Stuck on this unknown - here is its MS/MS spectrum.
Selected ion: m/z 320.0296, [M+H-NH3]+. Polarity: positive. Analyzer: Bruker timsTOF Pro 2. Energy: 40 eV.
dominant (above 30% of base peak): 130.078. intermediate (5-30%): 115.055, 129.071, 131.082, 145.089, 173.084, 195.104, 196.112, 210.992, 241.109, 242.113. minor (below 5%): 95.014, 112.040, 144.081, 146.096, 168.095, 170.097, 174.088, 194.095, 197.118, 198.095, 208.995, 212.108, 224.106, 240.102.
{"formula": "C15H17BrN2O2", "smiles": "Cc1cc2c(cc1Br)CN(C(=O)C1CC1C(N)=O)CC2"}
